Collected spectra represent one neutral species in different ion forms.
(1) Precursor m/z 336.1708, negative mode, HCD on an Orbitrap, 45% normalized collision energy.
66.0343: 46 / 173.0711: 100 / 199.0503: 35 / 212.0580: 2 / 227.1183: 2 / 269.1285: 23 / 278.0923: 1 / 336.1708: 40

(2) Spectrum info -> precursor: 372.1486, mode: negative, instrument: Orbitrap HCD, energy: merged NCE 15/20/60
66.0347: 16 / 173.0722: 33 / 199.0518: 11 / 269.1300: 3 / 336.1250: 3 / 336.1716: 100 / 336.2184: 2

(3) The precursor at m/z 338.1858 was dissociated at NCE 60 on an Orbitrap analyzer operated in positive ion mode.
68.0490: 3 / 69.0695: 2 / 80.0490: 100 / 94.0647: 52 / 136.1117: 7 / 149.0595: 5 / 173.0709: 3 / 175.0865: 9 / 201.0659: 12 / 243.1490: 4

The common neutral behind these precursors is 337.1781 from 336.1708 as [M-H]-, 337.1792 from 372.1486 as [M+Cl]-, 337.1785 from 338.1858 as [M+H]+.
State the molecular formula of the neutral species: C20H23N3O2
Fragment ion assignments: from the [M-H]- precursor, 269.1285 C16H17N2O2-, 199.0503 C11H7N2O2-, 173.0711 C10H9N2O-, 66.0343 C4H4N-
Structural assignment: Cc1cc(=O)[nH]c2cc(NC(=O)C(CC(C)C)n3cccc3)ccc12
